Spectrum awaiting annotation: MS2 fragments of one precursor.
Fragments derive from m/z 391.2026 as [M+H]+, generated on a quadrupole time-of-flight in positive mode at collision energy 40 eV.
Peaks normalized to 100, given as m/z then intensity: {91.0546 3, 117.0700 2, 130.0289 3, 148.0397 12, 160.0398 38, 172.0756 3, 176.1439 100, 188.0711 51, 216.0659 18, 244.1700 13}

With [M+H]+ as the ion type, we get M = 391.2026 - 1.0073 = 390.1953.
82 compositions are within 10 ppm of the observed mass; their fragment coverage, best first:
C21H27FN2O4 -0.4 ppm, 100%
C17H26N8OS +0.8 ppm, 100%
C24H26N2O3 +2.5 ppm, 100%
C19H27ClN6O +4.7 ppm, 100%
Tied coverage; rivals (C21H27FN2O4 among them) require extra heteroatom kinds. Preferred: C24H26N2O3, +2.5 ppm, RDBE 13.
Subformula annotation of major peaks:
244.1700 C16H22NO+, loss of C8H5NO2
216.0659 C12H10NO3+, loss of C12H17N
188.0711 C11H10NO2+, loss of C13H17NO
176.1439 C12H18N+, loss of C12H9NO3
172.0756 C11H10NO+, loss of C13H17NO2
160.0398 C9H6NO2+, loss of C15H21NO
148.0397 C8H6NO2+, loss of C16H21NO
Structural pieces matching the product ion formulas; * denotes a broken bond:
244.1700 *CCCC(=O)N1CCC(Cc2ccccc2)CC1
216.0659 *C(=O)CCCN1C(=O)c2ccccc2C1=O
188.0711 *CCCN1C(=O)c2ccccc2C1=O
176.1439 *N1CCC(Cc2ccccc2)CC1
Result: 2-[4-(4-benzylpiperidin-1-yl)-4-oxobutyl]-2,3-dihydro-1H-isoindole-1,3-dione | C24H26N2O3 | O=C(CCCN1C(=O)c2ccccc2C1=O)N1CCC(Cc2ccccc2)CC1
